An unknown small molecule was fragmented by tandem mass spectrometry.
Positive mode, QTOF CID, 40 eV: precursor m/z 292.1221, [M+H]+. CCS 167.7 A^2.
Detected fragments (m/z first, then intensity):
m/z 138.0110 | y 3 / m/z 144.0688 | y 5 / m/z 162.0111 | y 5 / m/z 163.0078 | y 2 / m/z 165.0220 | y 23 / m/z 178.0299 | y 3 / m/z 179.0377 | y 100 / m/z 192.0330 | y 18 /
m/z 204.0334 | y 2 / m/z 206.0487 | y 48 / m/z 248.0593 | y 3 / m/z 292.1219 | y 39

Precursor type [M+H]+; M(neutral) = 292.1221 - 1.0073 = 291.1148 Da.
Of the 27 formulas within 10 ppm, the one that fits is C15H18ClN3O (+3.4 ppm, RDBE 8).
Peak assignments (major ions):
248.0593 C12H11ClN3O+, loss of C3H8
206.0487 C10H9ClN3+, loss of C5H10O
192.0330 C9H7ClN3+, loss of C6H12O
165.0220 C8H6ClN2+, loss of C7H13NO
Interpreted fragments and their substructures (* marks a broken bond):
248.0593 *C1CN(c2ncnc3cc(Cl)ccc23)CCO1
165.0220 *c1ncnc2cc(Cl)ccc12
Formula C15H18ClN3O - structure CC(C)C1CN(c2ncnc3cc(Cl)ccc23)CCO1.
